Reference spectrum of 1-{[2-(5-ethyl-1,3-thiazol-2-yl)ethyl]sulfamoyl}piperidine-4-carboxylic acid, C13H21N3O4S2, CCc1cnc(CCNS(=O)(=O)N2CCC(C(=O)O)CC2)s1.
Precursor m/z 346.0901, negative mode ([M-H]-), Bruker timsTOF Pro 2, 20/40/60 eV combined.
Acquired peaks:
77.966:9[NO2S-] 126.038:3[C6H8NS-] 127.088:5 128.072:100[C6H10NO2-] 207.044:26[C6H11N2O4S-] 346.090:67[C13H20N3O4S2-]
